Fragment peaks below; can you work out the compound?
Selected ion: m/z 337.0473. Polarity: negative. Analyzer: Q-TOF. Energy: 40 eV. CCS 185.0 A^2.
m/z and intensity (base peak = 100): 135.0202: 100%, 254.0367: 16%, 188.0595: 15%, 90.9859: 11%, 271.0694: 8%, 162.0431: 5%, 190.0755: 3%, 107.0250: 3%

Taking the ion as [M-H]-, the neutral mass is 337.0473 + 1.0073 = 338.0546 Da.
126 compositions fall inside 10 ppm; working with C12H13F3N2O4S (-0.7 ppm; RDBE 6).
Annotated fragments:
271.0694 C12H10F3N2O2-, loss of H2O2S
254.0367 C10H10N2O4S-, loss of C2H2F3
188.0595 C10H8N2O2-, loss of C2H4F3O2S
135.0202 C6H3N2O2-, loss of C6H9F3O2S
90.9859 C2H3O2S-, loss of C10H9F3N2O2
Interpreted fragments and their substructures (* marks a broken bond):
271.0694 *CCC(C*)C(=O)Nc1ccc(OCC(F)(F)F)nc1
254.0367 *Oc1ccc(NC(=O)C2CCS(=O)(=O)C2)cn1
135.0202 *Oc1ccc(NC(*)=O)cn1
Candidate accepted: C1CS(=O)(=O)CC1C(=O)Nc1ccc(OCC(F)(F)F)nc1, C12H13F3N2O4S.
